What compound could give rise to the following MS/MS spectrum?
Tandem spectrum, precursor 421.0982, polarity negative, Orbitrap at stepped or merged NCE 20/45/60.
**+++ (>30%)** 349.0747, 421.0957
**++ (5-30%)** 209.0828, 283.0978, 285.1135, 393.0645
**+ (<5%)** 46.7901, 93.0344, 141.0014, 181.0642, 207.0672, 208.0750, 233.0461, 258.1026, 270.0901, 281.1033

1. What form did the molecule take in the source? [M-H]-
2. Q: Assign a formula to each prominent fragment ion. 393.0645 C19H13N4O4S-, 209.0828 C12H9N4-, 207.0672 C12H7N4-
3. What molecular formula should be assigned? C21H18N4O4S
4. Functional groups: ester, aniline nitrogen, sulfonamide, benzene ring, pyridine, imidazole
5. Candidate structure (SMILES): CCOC(=O)c1cnc2ccc(-c3cncc(NS(=O)(=O)c4ccccc4)c3)cn12
